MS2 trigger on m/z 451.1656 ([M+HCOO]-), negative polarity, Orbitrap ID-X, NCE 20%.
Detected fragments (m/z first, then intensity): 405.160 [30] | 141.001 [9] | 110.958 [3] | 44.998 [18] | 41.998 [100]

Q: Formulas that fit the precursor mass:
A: C19H26N4O4S (-0.2 ppm), C14H30O13 (-3.1 ppm), C17H33Cl2FO5 (-3.7 ppm); 72 CHNOPSFCl formulas within 5 ppm
Q: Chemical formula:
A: C19H26N4O4S
Q: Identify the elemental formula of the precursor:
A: C20H27N4O6S-
Q: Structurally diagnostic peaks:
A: 41.998 = cyanate
Q: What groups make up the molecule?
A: amide; sulfone; tertiary amine; benzene ring; piperidine
Q: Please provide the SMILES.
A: CC1CCN(CCNC(=O)c2nc(CCS(=O)(=O)c3ccccc3)no2)CC1
Q: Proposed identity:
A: 3-[2-(BENZENESULFONYL)ETHYL]-N-[2-(4-METHYLPIPERIDIN-1-YL)ETHYL]-1,2,4-OXADIAZOLE-5-CARBOXAMIDE
